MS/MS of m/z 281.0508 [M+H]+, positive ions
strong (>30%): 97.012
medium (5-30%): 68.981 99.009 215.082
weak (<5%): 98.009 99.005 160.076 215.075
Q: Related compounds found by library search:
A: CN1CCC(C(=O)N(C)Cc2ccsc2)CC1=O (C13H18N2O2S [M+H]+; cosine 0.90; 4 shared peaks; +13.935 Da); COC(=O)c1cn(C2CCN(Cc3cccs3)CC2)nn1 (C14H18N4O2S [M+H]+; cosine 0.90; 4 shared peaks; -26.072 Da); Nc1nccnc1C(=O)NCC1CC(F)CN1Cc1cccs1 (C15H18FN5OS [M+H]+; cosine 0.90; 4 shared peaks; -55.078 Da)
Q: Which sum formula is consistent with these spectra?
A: C13H13ClN2OS
Q: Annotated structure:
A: O=C(CNCc1cccs1)Nc1cccc(Cl)c1
Q: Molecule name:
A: N-(3-chlorophenyl)-2-{[(thiophen-2-yl)methyl]amino}acetamide
Q: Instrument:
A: Bruker timsTOF Pro 2
Q: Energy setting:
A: 40 eV
Q: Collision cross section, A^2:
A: 169.9
